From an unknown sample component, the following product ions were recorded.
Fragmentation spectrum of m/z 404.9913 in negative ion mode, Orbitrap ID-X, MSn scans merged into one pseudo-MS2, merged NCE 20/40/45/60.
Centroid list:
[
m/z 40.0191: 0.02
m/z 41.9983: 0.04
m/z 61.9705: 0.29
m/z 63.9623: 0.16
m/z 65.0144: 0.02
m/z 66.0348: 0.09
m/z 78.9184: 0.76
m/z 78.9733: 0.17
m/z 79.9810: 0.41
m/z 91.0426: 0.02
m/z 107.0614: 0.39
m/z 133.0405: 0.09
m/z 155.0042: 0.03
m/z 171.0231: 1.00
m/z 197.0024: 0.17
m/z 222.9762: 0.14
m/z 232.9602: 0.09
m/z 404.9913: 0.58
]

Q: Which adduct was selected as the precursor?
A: [M-H]-
Q: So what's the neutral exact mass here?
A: 405.9987
Q: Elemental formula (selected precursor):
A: C17H14BrN2O3S-
Q: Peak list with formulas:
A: 171.0231 C6H7N2O2S-; 79.9810 H2NO2S-; 78.9184 Br-
Q: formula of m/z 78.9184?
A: Br-
Q: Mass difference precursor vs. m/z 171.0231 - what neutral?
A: C11H7BrO
Q: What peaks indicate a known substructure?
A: 78.9184 = bromide; 41.9983 = cyanate
Q: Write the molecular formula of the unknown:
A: C17H15BrN2O3S
Q: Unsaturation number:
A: 11
Q: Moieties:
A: amide; sulfonamide; benzene ring; aryl bromide
Q: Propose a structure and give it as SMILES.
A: NS(=O)(=O)c1cccc(NC(=O)C2C3Cc4c(Br)cccc4C32)c1
